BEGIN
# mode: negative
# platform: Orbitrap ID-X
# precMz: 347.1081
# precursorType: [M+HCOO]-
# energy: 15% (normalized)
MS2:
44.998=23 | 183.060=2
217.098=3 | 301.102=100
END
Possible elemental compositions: C13H19FN2O3S (-0.5 ppm), C16H15F5 (+1.7 ppm), C8H20ClFN6OS (+2.4 ppm), C16H18N2O2S (+3.3 ppm), C10H20F2N2O4S (-4.3 ppm); 22 CHNOPSFCl formulas within 5 ppm
What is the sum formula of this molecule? C16H18N2O2S
What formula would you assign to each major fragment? 301.102 C16H17N2O2S-, 217.098 C12H13N2O2-
SMILES: O=C(Cc1ccccc1)NCCCNC(=O)c1cccs1
